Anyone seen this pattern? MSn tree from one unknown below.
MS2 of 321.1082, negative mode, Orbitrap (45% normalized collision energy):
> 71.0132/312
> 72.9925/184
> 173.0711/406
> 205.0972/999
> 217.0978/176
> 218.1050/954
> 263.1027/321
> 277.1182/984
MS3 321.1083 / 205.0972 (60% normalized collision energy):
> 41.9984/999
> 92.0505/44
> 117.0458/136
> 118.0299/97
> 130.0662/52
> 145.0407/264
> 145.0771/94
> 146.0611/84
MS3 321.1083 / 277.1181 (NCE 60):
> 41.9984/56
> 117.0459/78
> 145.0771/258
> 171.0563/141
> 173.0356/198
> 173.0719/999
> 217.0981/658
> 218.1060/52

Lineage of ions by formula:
C15H17N2O6-, minus C4H4O4 gives C11H13N2O2-
C15H17N2O6-, minus CO2 gives C14H17N2O4-
Which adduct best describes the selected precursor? [M-H]-
Which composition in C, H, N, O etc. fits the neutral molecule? C15H18N2O6
Deduced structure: COC(=O)N1CCCc2cc(NC(=O)COCC(=O)O)ccc21
